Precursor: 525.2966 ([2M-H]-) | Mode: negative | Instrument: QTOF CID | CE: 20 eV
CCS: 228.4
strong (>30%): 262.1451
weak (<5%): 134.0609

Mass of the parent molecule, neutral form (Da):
263.1521
What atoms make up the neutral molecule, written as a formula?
C15H21NO3
Best-matching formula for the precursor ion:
C30H41N2O6-
Note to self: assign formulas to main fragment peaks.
262.1451 C15H20NO3-
Output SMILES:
Cc1cccc(C(=O)NC(C)(C)C(C)(C)C(=O)O)c1
What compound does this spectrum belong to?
2,2,3-trimethyl-3-[(3-methylphenyl)formamido]butanoic acid
